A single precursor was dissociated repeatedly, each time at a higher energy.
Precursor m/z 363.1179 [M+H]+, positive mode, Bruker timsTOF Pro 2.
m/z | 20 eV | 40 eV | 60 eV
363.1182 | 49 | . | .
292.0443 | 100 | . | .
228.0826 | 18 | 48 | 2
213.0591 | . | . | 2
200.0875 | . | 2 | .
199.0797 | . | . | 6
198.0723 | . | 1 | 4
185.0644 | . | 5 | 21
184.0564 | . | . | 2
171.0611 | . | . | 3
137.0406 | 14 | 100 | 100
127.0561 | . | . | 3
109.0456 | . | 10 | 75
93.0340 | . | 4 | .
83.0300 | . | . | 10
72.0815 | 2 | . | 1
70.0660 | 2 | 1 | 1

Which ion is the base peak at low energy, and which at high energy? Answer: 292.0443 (C14H11FNO3S+) and 137.0406 (C8H6FO+), respectively.
Suggest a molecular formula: C18H19FN2O3S. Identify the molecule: 4-fluoro-3-methyl-N-[4-(pyrrolidine-1-sulfonyl)phenyl]benzamide. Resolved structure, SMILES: Cc1cc(C(=O)Nc2ccc(S(=O)(=O)N3CCCC3)cc2)ccc1F.
